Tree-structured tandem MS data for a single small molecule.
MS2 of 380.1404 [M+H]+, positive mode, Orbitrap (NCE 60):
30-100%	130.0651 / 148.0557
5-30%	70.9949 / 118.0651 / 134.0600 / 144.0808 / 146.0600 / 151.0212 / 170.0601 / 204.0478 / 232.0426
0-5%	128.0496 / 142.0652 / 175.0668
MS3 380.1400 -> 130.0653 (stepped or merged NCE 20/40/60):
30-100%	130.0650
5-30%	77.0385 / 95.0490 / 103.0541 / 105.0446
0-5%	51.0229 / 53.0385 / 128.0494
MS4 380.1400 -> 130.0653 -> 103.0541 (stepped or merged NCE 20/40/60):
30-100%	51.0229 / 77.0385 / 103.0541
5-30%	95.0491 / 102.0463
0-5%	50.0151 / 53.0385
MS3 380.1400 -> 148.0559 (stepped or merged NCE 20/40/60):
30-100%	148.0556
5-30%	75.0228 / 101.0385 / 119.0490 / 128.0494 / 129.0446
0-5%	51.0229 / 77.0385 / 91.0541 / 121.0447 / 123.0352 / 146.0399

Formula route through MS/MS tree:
C21H19FN3O3+ -(C12H11FN2O3)-> C9H8N+ -(CHN)-> C8H7+
C21H19FN3O3+ -(C12H12N2O3)-> C9H7FN+
Which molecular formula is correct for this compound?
C21H18FN3O3
Annotated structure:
O=C(Cn1ccc2ccc(F)cc21)NC(Cc1c[nH]c2ccccc12)C(=O)O
